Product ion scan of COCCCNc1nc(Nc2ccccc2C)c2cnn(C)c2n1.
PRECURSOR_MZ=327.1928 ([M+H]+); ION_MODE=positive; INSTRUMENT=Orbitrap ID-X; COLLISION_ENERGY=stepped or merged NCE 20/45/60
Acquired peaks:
{45.0334, 3%} {211.0978, 4%} {212.1056, 9%} {238.1087, 23%} {239.1041, 3%} {254.1276, 5%} {255.1353, 4%} {267.1354, 78%} {295.1668, 21%} {327.1923, 100%}
